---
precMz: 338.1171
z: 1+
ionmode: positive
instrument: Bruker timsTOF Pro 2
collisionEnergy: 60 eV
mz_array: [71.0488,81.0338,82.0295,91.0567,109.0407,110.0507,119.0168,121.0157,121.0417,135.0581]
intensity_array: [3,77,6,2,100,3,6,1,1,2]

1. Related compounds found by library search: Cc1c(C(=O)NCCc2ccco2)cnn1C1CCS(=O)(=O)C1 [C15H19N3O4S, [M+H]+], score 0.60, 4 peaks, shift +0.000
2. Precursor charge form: [M+H]+
3. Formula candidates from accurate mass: C9H18F3N3O7 (+0.4 ppm), C15H19N3O4S (+0.6 ppm), C13H21FNO6P (+2.3 ppm); 67 CHNOPSFCl formulas within 10 ppm
4. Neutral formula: C15H19N3O4S
5. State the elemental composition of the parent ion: C15H20N3O4S+
6. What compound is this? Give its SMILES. Cc1c(C(=O)N(C)Cc2ccoc2)cnn1C1CCS(=O)(=O)C1
